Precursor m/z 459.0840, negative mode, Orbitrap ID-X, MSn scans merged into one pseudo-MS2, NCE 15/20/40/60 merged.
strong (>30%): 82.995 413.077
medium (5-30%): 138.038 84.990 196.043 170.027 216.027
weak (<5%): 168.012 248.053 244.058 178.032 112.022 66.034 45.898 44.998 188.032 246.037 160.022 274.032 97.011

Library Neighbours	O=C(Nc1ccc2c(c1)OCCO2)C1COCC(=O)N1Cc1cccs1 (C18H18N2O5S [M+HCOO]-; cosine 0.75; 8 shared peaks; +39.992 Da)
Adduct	[M+HCOO]-
Candidate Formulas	C18H17F3N2O4S (-0.8 ppm), C9H19F4N6O4PS (-1.0 ppm), C19H18F3O5P (+3.4 ppm), C11H24ClFN2O9S (-4.1 ppm); 139 CHNOPSFCl formulas within 5 ppm
Formula	C18H17F3N2O4S
Fragments	413.077 C18H16F3N2O4S-
Smiles	C1OCC(C(=O)NCc2ccc(OC(F)(F)F)cc2)N(Cc2cccs2)C1=O
